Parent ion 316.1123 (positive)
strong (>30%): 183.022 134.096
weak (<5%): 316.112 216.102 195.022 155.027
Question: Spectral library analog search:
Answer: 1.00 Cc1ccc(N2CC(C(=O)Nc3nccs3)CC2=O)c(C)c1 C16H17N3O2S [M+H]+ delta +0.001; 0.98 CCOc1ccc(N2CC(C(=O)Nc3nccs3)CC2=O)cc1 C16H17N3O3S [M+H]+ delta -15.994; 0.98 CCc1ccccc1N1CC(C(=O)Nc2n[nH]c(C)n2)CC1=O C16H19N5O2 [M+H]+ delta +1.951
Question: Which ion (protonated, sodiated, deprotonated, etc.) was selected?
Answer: [M+H]+
Question: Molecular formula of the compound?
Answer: C16H17N3O2S
Question: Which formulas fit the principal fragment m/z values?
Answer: 216.102 C13H14NO2+; 183.022 C7H7N2O2S+; 134.096 C9H12N+
Question: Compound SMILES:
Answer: Cc1cc(C)cc(N2CC(C(=O)Nc3nccs3)CC2=O)c1
Question: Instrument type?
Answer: Orbitrap ID-X
Question: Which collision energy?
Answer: NCE 20
